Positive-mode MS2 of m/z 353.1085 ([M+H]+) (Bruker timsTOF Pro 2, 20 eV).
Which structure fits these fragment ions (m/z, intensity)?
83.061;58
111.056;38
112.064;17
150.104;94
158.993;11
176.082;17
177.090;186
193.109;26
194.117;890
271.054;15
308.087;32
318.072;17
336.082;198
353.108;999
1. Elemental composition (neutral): C15H17FN4O3S
2. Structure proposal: Cn1nccc1C1NC(=O)CCC1NS(=O)(=O)c1ccccc1F
3. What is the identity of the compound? 2-fluoro-N-[(2R,3R)-2-(1-methyl-1H-pyrazol-5-yl)-6-oxopiperidin-3-yl]benzene-1-sulfonamide
